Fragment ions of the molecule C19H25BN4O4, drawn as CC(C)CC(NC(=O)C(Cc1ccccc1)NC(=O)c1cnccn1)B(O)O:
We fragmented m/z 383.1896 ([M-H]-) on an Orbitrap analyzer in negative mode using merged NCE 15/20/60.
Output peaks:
<pre>
#1 mz 42.9993 intensity 16 <BO2->
#2 mz 116.0500 intensity 16 <C8H6N->
#3 mz 165.0188 intensity 5
#4 mz 167.0992 intensity 5 <C7H12BN2O2->
#5 mz 315.0495 intensity 28
#6 mz 322.1228 intensity 20
#7 mz 365.1772 intensity 100 <C19H22BN4O3->
#8 mz 383.1878 intensity 12 <C19H24BN4O4->
</pre>
